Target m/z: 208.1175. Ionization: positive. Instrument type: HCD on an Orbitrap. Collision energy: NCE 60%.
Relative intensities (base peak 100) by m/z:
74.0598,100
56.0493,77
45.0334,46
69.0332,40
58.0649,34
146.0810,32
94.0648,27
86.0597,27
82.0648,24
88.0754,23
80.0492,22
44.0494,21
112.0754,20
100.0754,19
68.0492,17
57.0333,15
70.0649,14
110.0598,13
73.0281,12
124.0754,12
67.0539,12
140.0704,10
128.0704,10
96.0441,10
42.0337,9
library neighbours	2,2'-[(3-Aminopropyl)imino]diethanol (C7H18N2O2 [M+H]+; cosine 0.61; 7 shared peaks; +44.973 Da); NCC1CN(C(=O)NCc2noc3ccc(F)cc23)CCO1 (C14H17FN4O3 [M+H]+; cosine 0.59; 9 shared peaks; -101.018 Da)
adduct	[M+H]+
formula	C8H17NO5
precursor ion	C8H18NO5+
fragments	74.0598 C3H8NO+, 69.0332 C4H5O+, 58.0649 C3H8N+, 56.0493 C3H6N+, 45.0334 C2H5O+
class	Organoheterocyclic compounds / Piperidines
np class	Alkaloids; Ornithine alkaloids; Pyrrolidine alkaloids
name	Miglitol
smiles	OCCN1CC(O)C(O)C(O)C1CO
reported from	Hintonia latiflora
